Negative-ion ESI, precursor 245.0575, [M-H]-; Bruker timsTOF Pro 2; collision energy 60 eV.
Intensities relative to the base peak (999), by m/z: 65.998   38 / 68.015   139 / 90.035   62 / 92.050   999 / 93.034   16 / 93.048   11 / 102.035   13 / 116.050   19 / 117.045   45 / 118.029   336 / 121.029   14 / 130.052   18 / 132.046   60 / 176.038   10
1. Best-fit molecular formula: C12H10N2O4
2. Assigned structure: O=C(Cc1ccon1)Nc1ccc(C(=O)O)cc1
